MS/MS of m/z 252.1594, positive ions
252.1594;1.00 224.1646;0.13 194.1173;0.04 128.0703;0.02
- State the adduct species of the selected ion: [M+H-H2O]+
- Neutral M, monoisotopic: 269.1627
- Formulas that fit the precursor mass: C14H23NO4 (-0.1 ppm), C12H25F2NOS (+0.7 ppm), C7H23N7O2S (-2.6 ppm), C9H24ClN5O2 (+3.1 ppm), C11H24FNO5 (-4.3 ppm); 7 CHNOPSFCl formulas within 5 ppm
- what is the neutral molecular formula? C14H23NO4
- For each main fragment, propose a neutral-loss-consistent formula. 224.1646 C13H22NO2+; 194.1173 C11H16NO2+
- Annotated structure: CC1COCCN1C(=O)CC1(CC(=O)O)CCCC1
- Instrument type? Orbitrap ID-X
- Energy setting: NCE 20%
